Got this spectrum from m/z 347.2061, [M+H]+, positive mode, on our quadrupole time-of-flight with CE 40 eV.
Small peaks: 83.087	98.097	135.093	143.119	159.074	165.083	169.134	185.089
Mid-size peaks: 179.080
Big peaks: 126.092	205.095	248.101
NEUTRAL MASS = 346.1980
FRAGMENTS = 248.101 C10H13F3N3O+, 205.095 C9H12F3N2+, 126.092 C7H12NO+
FORMULA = C16H25F3N4O
RDBE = 5
SMILES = N1(C(=O)NC(C)c2c(C)nn(CC(F)(F)F)c2C)CCCCCC1
